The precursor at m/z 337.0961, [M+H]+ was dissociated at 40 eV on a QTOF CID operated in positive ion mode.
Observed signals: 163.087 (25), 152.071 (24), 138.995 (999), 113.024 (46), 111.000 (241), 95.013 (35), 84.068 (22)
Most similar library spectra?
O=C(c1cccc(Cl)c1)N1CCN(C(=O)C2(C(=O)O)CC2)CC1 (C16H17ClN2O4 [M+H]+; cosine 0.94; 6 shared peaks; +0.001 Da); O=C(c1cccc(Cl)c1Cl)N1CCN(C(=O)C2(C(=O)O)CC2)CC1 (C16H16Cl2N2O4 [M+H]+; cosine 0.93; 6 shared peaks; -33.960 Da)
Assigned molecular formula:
C16H17ClN2O4
MS2 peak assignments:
138.995 C7H4ClO+; 113.024 C5H5O3+; 111.000 C6H4Cl+
Structure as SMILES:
O=C(c1ccc(Cl)cc1)N1CCN(C(=O)C2(C(=O)O)CC2)CC1
Compound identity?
1-[4-(4-chlorobenzoyl)piperazine-1-carbonyl]cyclopropane-1-carboxylic acid
